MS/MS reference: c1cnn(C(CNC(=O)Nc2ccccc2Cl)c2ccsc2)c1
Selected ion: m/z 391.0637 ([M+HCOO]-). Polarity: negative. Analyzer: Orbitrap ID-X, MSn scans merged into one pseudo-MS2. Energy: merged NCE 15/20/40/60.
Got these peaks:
"126.0115","100" [C6H5ClN-]; "345.0572","52" [C16H14ClN4OS-]; "90.0348","25" [C6H4N-]; "41.9983","14" [CNO-]; "44.9977","8"; "169.0168","7" [C7H6ClN2O-]; "150.0018","7" [C7H4NOS-]; "67.0299","5" [C3H3N2-]; "50.0035","3" [C3N-]; "218.0389","3" [C10H8N3OS-]; "277.0200","3" [C13H10ClN2OS-]; "124.0226","2" [C6H6NS-]
